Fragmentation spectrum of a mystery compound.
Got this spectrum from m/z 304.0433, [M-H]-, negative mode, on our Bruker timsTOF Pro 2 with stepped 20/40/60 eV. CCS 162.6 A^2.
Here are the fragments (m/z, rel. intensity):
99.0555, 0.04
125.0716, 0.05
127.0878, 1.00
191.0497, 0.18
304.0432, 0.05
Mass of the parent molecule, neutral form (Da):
305.0504
Parent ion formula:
C10H14N3O4S2-
For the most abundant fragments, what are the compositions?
191.0497 C6H11N2O3S-, 127.0878 C6H11N2O-, 125.0716 C6H9N2O-
m/z 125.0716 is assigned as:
C6H9N2O-
Interpret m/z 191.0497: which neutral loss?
C4H3NOS
What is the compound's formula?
C10H15N3O4S2
Degrees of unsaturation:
5
Identify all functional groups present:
amide, sulfonamide, pyrrolidine, thiazole
Annotation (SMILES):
CNC(=O)C1CCCN1S(=O)(=O)c1sc(=O)[nH]c1C
